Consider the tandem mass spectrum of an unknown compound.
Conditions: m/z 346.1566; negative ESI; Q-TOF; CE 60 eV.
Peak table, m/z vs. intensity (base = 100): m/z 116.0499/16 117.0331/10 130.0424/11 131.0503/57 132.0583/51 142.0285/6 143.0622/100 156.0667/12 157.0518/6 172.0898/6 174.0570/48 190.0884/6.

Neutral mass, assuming [M-H]-: 346.1566 + 1.0073 = 347.1639 Da.
Accurate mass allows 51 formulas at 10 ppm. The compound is C21H21N3O2 (+1.4 ppm, 13 rings plus double bonds).
Fragment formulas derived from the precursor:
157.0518 C10H7NO-, loss of C11H13N2O
156.0667 C10H8N2-, loss of C11H12NO2
143.0622 C9H7N2-, loss of C12H13NO2
131.0503 C9H7O-, loss of C12H13N3O
117.0331 C8H5O-, loss of C13H15N3O
Everything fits 2-(4-methoxyphenyl)-N-[(5-phenyl-1H-imidazol-2-yl)methyl]cyclopropane-1-carboxamide, C21H21N3O2, SMILES COc1ccc(C2CC2C(=O)NCc2ncc(-c3ccccc3)[nH]2)cc1.
